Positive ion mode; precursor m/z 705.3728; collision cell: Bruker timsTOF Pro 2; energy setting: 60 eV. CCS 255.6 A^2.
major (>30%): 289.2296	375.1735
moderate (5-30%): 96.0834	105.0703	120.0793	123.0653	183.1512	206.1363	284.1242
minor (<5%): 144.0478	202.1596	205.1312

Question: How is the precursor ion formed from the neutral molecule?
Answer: [2M+H]+
Question: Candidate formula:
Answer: C18H28N2O3S
Question: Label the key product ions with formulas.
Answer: 144.0478 C6H10NOS+; 120.0793 C8H10N+; 105.0703 C8H9+
Question: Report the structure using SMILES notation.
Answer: Cc1cccc(CS(=O)(=O)N2CCCC(CNC(=O)C(C)C)C2)c1
